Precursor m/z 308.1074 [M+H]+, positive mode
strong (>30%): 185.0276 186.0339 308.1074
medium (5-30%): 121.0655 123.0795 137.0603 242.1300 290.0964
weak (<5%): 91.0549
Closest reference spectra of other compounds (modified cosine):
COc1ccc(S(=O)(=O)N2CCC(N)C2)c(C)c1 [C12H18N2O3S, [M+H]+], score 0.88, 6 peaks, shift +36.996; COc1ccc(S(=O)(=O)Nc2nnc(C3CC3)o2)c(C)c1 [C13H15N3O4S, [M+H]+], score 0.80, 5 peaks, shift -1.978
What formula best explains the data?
C14H17N3O3S
Annotated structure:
COc1ccc(S(=O)(=O)NCc2nccc(C)n2)c(C)c1
Identity:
4-methoxy-2-methyl-N-[(4-methylpyrimidin-2-yl)methyl]benzene-1-sulfonamide
Instrument:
Bruker timsTOF Pro 2
CE:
20 eV
CCS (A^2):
170.7
